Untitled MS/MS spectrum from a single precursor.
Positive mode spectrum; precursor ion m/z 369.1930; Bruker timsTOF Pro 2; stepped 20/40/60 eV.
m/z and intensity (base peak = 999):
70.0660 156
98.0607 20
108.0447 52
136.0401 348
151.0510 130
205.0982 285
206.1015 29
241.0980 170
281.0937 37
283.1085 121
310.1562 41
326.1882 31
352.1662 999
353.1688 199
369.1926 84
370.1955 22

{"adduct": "[M+H]+", "neutral_mass": "368.1848", "precursor_ion": "C20H25N4O3+", "neutral_losses": "H3N (ammonia) to 352.1662", "formula": "C20H24N4O3", "rdbe": "11", "smiles": "C1CCN(C(=O)CCc2ccc(NC(=O)c3cc(C(N)=O)cn3C)cc2)C1"}
